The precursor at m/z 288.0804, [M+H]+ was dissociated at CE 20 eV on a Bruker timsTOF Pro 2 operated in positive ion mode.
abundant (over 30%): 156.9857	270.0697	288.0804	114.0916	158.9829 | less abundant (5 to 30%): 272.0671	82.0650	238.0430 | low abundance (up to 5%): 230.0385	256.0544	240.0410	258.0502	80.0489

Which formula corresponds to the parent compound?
C13H15ClFNO3
Annotated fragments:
270.0697 C13H14ClFNO2+, 238.0430 C12H10ClFNO+, 156.9857 C7H3ClFO+, 114.0916 C6H12NO+, 82.0650 C5H8N+
Which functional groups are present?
amide; alcohol; methoxy; benzene ring; pyrrolidine; aryl fluoride; aryl chloride
Propose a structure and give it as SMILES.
c1cc(C(=O)N2CC(OC)CC2CO)c(F)cc1Cl
Can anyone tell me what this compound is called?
[(2S,4S)-1-(4-chloro-2-fluorobenzoyl)-4-methoxypyrrolidin-2-yl]methanol
